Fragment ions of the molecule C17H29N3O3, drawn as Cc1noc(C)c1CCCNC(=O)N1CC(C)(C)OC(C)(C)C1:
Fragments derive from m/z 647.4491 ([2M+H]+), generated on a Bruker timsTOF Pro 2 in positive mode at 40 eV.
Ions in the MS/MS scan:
126.1282 / 69
144.1389 / 19
252.1715 / 3
306.2177 / 100
324.2280 / 83
CCS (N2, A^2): 254.1
